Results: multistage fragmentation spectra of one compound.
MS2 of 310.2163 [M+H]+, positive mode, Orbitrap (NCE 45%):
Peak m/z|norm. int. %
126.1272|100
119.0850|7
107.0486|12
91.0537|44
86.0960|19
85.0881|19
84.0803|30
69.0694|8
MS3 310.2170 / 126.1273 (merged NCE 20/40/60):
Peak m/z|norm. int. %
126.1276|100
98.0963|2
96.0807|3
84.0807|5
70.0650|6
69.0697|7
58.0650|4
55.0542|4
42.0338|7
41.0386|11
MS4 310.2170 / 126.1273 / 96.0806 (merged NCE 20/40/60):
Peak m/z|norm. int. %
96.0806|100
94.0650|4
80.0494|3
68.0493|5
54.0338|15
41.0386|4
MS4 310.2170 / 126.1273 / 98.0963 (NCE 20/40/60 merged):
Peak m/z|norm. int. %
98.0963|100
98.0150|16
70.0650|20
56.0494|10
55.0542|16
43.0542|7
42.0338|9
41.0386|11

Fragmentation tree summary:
C21H28NO+, minus C13H12O gives C8H16N+, minus C2H6 gives C6H10N+
C21H28NO+, minus C13H12O gives C8H16N+, minus C2H4 gives C6H12N+
- Which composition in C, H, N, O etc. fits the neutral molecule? C21H27NO
- To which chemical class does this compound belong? Benzene and substituted derivatives / Diphenylmethanes
- SMILES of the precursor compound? c1ccccc1Cc1ccccc1OCC(C)N1CCCCC1
- What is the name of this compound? Benproperine
